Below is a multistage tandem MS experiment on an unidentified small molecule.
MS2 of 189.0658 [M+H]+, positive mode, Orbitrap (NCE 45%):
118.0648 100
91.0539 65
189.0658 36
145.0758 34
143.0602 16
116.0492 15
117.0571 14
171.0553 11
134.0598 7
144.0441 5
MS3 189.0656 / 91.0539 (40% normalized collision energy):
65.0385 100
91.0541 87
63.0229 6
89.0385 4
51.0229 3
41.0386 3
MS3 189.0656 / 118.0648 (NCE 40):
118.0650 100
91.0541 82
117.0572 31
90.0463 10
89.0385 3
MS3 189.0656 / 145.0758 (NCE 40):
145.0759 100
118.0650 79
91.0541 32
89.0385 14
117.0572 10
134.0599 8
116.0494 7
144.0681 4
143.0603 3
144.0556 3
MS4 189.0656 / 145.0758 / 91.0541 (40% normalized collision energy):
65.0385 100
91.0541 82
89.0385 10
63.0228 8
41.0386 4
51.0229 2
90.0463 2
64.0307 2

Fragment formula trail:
C10H9N2O2+, minus CO2 gives C9H9N2+, minus C2H2N2 gives C7H7+
FORMULA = C10H8N2O2
NAME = 4-(1H-Imidazol-4-yl)benzoic Acid
SMILES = O=C(O)c1ccc(-c2cnc[nH]2)cc1
